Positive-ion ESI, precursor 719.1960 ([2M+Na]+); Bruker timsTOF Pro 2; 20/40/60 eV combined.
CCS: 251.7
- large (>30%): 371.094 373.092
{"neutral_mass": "348.1041", "formula": "C18H18ClFN2O2"}
